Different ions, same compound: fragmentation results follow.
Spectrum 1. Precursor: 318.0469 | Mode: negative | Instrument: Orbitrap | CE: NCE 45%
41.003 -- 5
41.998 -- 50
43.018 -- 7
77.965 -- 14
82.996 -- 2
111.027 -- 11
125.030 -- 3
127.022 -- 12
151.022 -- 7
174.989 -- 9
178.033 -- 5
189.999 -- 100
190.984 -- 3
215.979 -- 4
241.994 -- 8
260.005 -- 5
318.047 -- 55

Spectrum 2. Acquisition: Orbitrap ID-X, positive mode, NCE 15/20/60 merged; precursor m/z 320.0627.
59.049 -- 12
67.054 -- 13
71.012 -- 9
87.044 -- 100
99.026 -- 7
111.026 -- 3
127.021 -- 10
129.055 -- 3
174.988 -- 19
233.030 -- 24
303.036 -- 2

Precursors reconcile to 319.0542 from 318.0469 as [M-H]-, 319.0554 from 320.0627 as [M+H]+.
1. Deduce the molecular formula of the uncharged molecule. C12H17NO5S2
2. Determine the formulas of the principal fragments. from the [M+H]+ precursor, 174.988 C6H7O2S2+, 87.044 C4H7O2+, 71.012 C3H3O2+, 67.054 C5H7+, 59.049 C3H7O+
3. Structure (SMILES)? Cc1cc(S(=O)(=O)NC(=O)CC2OCCCO2)sc1C
